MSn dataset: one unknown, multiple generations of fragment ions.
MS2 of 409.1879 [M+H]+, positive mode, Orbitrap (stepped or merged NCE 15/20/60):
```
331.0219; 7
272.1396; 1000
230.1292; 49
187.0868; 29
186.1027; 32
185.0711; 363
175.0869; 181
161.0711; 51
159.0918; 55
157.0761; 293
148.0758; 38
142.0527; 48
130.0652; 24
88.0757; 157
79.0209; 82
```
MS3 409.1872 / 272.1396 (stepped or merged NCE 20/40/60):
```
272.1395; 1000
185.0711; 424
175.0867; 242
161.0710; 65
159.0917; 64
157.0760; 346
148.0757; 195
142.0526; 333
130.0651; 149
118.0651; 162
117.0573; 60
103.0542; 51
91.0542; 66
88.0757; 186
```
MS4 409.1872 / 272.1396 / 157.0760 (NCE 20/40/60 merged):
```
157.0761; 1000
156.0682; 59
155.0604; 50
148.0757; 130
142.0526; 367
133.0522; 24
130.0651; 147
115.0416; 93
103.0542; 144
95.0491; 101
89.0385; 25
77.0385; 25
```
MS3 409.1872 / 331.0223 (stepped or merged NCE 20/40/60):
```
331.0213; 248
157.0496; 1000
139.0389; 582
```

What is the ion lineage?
C22H25N4O4+, minus C7H7NO2 gives C15H18N3O2+, minus C5H9NO2 gives C10H9N2+
Q: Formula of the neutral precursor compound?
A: C22H24N4O4
Q: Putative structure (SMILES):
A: Cc1cc(C(C)Nc2ccccc2C(=O)O)c2nc(N3CCOCC3)cc(=O)n2c1
